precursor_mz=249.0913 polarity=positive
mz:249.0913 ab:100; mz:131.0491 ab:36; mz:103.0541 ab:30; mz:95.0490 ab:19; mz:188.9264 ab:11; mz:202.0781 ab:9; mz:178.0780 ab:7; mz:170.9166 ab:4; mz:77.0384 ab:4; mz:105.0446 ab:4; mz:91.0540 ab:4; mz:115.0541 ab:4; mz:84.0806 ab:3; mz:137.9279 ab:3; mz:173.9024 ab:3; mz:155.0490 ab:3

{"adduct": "[M+H-H2O]+", "formula": "C17H14O3", "name": "2-HBA", "smiles": "c1cccc(O)c1C=CC(=O)C=Cc1ccccc1O", "instrument": "Orbitrap ID-X", "collision_energy": "stepped or merged NCE 20/60"}
